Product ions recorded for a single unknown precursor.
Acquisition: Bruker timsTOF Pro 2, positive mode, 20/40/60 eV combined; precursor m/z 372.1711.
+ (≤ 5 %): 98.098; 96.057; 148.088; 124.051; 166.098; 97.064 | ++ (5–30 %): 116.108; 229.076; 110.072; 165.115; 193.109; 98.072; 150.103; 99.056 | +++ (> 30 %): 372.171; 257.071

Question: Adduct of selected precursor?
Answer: [M+H]+
Question: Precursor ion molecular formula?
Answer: C15H26N5O4S+
Question: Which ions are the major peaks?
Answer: 257.071 C9H13N4O3S+, 229.076 C8H13N4O2S+, 193.109 C9H13N4O+, 165.115 C8H13N4+, 150.103 C8H12N3+, 116.108 C6H14NO+, 110.072 C5H8N3+, 98.072 C4H8N3+
Question: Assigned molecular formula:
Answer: C15H25N5O4S
Question: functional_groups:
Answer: lactam, sulfonamide, morpholine, pyrazole
Question: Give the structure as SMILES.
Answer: CC1CN(S(=O)(=O)NC2CCCN(c3ccnn3C)C2=O)CC(C)O1
Question: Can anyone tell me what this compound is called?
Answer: 2,6-dimethyl-N-[1-(1-methyl-1H-pyrazol-5-yl)-2-oxopiperidin-3-yl]morpholine-4-sulfonamide
